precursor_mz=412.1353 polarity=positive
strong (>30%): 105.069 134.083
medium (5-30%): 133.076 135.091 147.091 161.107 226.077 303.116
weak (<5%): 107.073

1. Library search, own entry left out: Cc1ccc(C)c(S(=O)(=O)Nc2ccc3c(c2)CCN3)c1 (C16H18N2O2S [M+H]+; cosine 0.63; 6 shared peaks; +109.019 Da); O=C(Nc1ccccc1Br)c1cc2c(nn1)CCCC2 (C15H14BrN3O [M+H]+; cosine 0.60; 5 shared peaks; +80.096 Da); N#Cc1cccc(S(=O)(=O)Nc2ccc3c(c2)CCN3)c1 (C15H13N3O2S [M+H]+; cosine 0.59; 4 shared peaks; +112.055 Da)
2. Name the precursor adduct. [M+NH4]+
3. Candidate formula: C18H22N2O4S2
4. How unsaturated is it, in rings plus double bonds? 9
5. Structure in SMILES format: Cc1ccc(N2CCCS2(=O)=O)cc1NS(=O)(=O)CCc1ccccc1
6. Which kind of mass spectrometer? Orbitrap ID-X
7. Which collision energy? 60% (normalized)
